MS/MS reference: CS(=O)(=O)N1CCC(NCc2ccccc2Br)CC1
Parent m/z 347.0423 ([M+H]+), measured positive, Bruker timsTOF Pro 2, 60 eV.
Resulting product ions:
• 68.051; 3 C4H6N+
• 84.081; 38 C5H10N+
• 89.039; 49 C7H5+
• 90.047; 73 C7H6+
• 168.965; 100 C7H6Br+
